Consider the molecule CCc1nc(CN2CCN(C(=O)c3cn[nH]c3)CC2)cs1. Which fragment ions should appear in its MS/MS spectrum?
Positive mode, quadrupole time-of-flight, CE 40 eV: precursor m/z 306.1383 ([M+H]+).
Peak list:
70.9957;20 95.0246;16[C4H3N2O+] 126.0377;100[C6H8NS+] 138.0670;3[C6H8N3O+] 164.0821;3[C8H10N3O+] 212.1222;6[C10H18N3S+]
Collision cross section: 177.1
